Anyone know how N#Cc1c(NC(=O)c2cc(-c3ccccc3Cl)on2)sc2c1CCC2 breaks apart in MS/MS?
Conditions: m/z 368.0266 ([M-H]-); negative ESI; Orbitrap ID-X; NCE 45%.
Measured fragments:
mz 41.003 abund 23 / mz 65.998 abund 9 <C3NO-> / mz 136.022 abund 5 <C7H6NS-> / mz 145.076 abund 18 <C9H9N2-> / mz 163.087 abund 16 / mz 178.006 abund 17 <C9H5ClNO-> / mz 187.033 abund 100
